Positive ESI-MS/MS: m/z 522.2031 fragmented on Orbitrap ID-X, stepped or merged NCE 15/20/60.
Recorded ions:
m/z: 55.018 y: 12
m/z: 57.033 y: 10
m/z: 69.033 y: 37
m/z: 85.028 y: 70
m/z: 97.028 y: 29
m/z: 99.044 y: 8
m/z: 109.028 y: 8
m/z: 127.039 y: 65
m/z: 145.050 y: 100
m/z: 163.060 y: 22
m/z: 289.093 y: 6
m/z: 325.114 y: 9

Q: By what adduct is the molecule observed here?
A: [M+NH4]+
Q: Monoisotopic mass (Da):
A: 504.1690
Q: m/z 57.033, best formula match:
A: C3H5O+
Q: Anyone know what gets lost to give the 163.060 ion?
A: C12H25NO11
Q: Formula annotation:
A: C18H32O16
Q: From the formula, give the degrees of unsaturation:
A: 3
Q: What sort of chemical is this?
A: Organic oxygen compounds > Organooxygen compounds > Carbohydrates and carbohydrate conjugates
Q: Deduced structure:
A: C1(O)C(OC2(CO)OC(CO)C(O)C2OC2OC(CO)C(O)C(O)C2O)OC(CO)C(O)C1O
Q: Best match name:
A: Melezitose
